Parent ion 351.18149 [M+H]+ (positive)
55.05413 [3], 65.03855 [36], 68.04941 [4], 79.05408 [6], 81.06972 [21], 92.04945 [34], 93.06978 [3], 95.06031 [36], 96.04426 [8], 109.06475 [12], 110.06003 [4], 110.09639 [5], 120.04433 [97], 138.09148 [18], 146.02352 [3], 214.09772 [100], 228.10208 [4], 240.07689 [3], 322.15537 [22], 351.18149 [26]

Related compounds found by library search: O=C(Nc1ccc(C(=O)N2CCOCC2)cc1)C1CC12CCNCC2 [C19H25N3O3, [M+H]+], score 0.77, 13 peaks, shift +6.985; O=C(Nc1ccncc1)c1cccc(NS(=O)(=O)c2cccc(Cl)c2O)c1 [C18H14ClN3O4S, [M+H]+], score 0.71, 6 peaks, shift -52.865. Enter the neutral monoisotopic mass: 350.1743. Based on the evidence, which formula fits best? C20H22N4O2. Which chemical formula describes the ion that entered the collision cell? C20H23N4O2+. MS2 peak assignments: 214.09772 C12H12N3O+; 120.04433 C7H6NO+; 95.06031 C5H7N2+. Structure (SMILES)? O=C(Nc1cccnc1)c1ccc(NC(=O)C2CC23CCNCC3)cc1. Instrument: Orbitrap ID-X, MSn scans merged into one pseudo-MS2. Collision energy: NCE 20/30/40/60 merged.
